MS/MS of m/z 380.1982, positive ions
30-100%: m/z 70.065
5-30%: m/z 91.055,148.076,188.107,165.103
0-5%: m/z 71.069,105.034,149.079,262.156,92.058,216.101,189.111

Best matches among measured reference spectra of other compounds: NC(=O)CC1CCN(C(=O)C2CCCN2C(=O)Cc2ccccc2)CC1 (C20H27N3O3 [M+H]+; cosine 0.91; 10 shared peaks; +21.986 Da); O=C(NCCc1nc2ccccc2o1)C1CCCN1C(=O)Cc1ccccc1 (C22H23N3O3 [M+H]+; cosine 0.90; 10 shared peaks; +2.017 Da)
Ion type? [M+H]+
Neutral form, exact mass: 379.1896
Which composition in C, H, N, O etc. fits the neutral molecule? C22H25N3O3
Putative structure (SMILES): O=C(NCCNC(=O)C1CCCN1C(=O)Cc1ccccc1)c1ccccc1
Which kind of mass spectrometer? Bruker timsTOF Pro 2
CE: 40 eV
CCS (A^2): 194.6
